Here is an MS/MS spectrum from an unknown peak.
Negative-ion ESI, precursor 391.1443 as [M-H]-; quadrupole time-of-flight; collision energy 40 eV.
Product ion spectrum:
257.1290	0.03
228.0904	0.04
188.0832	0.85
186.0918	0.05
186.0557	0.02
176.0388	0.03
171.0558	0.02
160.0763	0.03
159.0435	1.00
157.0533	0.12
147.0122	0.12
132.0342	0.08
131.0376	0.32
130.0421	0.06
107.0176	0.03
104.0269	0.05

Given [M-H]-, one obtains M = 391.1443 + 1.0073 = 392.1516 Da.
Elemental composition C18H24N4O4S (-0.6 ppm, RDBE 9), picked from 132 formulas within 10 ppm.
Given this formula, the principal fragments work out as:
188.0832 C10H10N3O-, loss of C8H13NO3S
147.0122 C5H7O3S-, loss of C13H16N4O
131.0376 C6H3N4-, loss of C12H20O4S
130.0421 C7H4N3-, loss of C11H19NO4S
104.0269 C5H2N3-, loss of C13H21NO4S
The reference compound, CCOc1ccc(-c2cn(C3CN(C(=O)CS(=O)(=O)C(C)C)C3)nn2)cc1, has the formula C18H24N4O4S.
